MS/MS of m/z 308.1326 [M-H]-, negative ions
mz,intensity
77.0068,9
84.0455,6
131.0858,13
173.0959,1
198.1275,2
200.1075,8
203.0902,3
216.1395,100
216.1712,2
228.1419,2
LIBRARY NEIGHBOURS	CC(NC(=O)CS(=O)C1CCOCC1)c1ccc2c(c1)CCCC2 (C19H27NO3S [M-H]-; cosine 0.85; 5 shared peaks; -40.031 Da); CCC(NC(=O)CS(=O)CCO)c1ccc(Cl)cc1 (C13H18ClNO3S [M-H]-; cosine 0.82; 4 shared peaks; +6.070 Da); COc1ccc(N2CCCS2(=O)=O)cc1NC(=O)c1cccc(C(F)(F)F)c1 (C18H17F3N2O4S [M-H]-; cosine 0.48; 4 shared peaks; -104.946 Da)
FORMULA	C16H23NO3S
SMILES	CC(NC(=O)CS(=O)CCO)c1ccc2c(c1)CCCC2
INSTRUMENT	Bruker timsTOF Pro 2
COLLISION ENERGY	40 eV
CCS	182.2
